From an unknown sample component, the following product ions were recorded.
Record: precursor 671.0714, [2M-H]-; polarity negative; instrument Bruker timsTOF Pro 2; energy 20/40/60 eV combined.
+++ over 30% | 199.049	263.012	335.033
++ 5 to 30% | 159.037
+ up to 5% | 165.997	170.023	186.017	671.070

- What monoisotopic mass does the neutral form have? 336.0392
- Precursor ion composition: C24H21F6N4O8S2-
- Assigned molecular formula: C12H11F3N2O4S
- Canonical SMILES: CN(CCC(=O)O)S(=O)(=O)c1ccc(C(F)(F)F)c(C#N)c1
